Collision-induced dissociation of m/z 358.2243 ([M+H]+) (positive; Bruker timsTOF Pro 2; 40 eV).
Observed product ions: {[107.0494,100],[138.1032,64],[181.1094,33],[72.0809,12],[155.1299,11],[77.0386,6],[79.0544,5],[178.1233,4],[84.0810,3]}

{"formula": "C19H27N5O2", "groups": "urea, benzene ring", "name": "N-[(5-tert-butyl-1H-1,2,4-triazol-3-yl)methyl]-2,2-dimethyl-2,3,4,5-tetrahydro-1,4-benzoxazepine-4-carboxamide", "smiles": "CC1(C)CN(C(=O)NCc2n[nH]c(C(C)(C)C)n2)Cc2ccccc2O1"}
